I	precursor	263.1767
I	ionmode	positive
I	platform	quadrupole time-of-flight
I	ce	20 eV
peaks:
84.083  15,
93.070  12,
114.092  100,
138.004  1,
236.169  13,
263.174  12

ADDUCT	[M+H-CH3OH]+
CANDIDATE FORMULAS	C15H31ClO3 (-1.8 ppm), C9H26N8OS (+2.1 ppm), C16H26N2O3 (+4.4 ppm); 14 CHNOPSFCl formulas within 10 ppm
FORMULA	C16H26N2O3
FRAGMENTS	114.092 C6H12NO+, 93.070 C7H9+, 84.083 C5H10N+
RDBE	5
GROUPS	amide; methoxy; pyrrolidine
SMILES	C1CC=C(CC(=O)N2CCCC2(COC)C(=O)NC)CC1
